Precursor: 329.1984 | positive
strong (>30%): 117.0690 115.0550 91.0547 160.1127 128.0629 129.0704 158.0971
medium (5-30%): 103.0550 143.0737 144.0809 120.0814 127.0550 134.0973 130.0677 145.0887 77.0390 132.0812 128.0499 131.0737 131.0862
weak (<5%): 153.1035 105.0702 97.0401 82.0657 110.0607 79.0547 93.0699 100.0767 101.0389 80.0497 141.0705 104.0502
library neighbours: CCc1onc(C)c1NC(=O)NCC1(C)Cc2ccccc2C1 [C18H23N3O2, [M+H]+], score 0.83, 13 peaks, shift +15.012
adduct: [M+H]+
formula: C18H24N4O2
smiles: CCc1onc(C)c1NC(=O)NC1CCN(C)C1c1ccccc1
name: 3-(5-ethyl-3-methyl-1,2-oxazol-4-yl)-1-(1-methyl-2-phenylpyrrolidin-3-yl)urea
instrument: Bruker timsTOF Pro 2
collision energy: 60 eV
ccs: 182.8
